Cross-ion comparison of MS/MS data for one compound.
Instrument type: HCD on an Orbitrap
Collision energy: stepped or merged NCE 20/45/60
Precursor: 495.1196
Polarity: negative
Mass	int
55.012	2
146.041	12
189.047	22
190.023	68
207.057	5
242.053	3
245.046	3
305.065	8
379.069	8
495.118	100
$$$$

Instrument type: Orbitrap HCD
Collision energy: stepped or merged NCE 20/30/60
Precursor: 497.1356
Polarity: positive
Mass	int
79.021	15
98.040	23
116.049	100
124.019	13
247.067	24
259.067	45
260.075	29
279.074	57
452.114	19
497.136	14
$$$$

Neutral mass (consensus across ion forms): 496.1269 from 495.1196 as [M-H]-; 496.1283 from 497.1356 as [M+H]+
FORMULA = C24H16F4N6O2
FRAGMENTS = from the [M+H]+ precursor, 452.114 C23H14F4N5O+, 116.049 C8H6N+
SMILES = Cc1c(NC(=O)c2cc(C(N)=O)nc3cc(F)ccc23)c(C(F)(F)F)nn1Cc1ccc(C#N)cc1
